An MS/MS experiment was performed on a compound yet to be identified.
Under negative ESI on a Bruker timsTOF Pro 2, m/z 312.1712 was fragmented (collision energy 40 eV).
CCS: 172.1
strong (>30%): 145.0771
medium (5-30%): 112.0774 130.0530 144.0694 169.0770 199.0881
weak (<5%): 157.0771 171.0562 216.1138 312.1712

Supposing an [M-H]- ion, M works out to 312.1712 + 1.0073 = 313.1785 Da.
25 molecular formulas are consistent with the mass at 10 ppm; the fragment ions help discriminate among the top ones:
C8H21F2N9O2 -0.5 ppm, 94%
C18H23N3O2 -1.8 ppm, 94%
C11H20FN9O +3.2 ppm, 88%
Tied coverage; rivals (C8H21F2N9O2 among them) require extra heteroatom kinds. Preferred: C18H23N3O2, -1.8 ppm, RDBE 9.
Reading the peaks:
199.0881 C12H11N2O-, loss of C6H11NO
169.0770 C11H9N2-, loss of C7H13NO2
157.0771 C10H9N2-, loss of C8H13NO2
145.0771 C9H9N2-, loss of C9H13NO2
144.0694 C9H8N2-, loss of C9H14NO2
130.0530 C8H6N2-, loss of C10H16NO2
112.0774 C6H10NO-, loss of C12H12N2O
Verdict: Cc1cc2cc(NC(=O)CCNC(=O)C3CCCC3)ccc2[nH]1 (formula C18H23N3O2).
